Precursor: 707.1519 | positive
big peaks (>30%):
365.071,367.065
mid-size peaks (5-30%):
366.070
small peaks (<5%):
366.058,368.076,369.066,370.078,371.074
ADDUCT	[2M+Na]+
NEUTRAL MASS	342.0805
FORMULA	C15H19ClN2O3S
INSTRUMENT	Bruker timsTOF Pro 2
COLLISION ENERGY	40 eV
CCS	248.8
